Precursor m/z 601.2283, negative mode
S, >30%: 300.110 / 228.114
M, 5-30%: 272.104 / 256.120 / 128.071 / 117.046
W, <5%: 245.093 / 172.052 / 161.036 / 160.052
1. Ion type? [2M-H]-
2. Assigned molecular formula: C14H15N5O3
3. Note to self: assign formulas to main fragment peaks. 300.110 C14H14N5O3-, 256.120 C13H14N5O-, 128.071 C6H10NO2-
4. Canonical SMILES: O=C(O)C1CCCN(C(=O)c2ccc(-n3cnnn3)cc2)C1
5. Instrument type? Bruker timsTOF Pro 2
6. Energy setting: 40 eV
7. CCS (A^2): 230.0
